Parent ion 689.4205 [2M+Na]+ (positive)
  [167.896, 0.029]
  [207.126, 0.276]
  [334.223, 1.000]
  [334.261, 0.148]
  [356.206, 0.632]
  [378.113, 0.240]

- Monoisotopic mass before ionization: 333.2165
- Molecular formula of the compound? C17H27N5O2
- Formula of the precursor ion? C34H54N10NaO4+
- What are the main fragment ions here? 356.206 C17H27N5NaO2+; 207.126 C10H15N4O+
- Any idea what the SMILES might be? COc1cncc(N2CCN(CC(=O)N3CCCC(C)C3)CC2)n1
- Instrument: Bruker timsTOF Pro 2
- Collision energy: 40 eV
- CCS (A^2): 261.6
